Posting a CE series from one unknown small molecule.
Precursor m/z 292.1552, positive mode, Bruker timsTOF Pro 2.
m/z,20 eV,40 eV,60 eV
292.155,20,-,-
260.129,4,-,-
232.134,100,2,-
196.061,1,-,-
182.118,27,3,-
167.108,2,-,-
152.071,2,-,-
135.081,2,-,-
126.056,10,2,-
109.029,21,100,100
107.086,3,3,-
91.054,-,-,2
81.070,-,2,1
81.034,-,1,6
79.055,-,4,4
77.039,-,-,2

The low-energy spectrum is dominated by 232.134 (C14H18NO2+), the high-energy spectrum by 109.029 (C6H5O2+).
adduct	[M+H]+
fragments	232.134 C14H18NO2+; 182.118 C10H16NO2+; 109.029 C6H5O2+
formula	C16H21NO4
smiles	COC(=O)C1CC2CCCCC2N1C(=O)c1occc1C
